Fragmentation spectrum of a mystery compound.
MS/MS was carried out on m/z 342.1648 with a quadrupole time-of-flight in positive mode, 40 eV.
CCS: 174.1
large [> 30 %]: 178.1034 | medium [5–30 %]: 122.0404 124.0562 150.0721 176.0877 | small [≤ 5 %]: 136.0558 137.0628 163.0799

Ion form [M+H]+; neutral M computed as 342.1648 - 1.0073 = 341.1575.
With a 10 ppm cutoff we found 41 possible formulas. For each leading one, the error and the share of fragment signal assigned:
C14H18F3N7 -0.2 ppm, 100%
C16H24FN3O2S +0.6 ppm, 100%
C24H20FN -1.3 ppm, 100%
C21H21F2NO -4.7 ppm, 100%
C11H27N5O3S2 +5.8 ppm, 100%
Spectrum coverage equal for C16H24FN3O2S and C14H18F3N7. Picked C16H24FN3O2S, +0.6 ppm, RDBE 6.
Interpreting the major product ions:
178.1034 C11H13FN+, loss of C5H12N2O2S
176.0877 C11H11FN+, loss of C5H14N2O2S
150.0721 C9H9FN+, loss of C7H16N2O2S
124.0562 C7H7FN+, loss of C9H18N2O2S
122.0404 C7H5FN+, loss of C9H20N2O2S
Substructures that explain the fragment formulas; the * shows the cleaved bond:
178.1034 *C1CCN(c2ccc(F)cc2)CC1
176.0877 *C1CCN(c2ccc(F)cc2)CC1
Formula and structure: C16H24FN3O2S; CN(C1CCN(c2ccc(F)cc2)CC1)S(=O)(=O)N1CCCC1
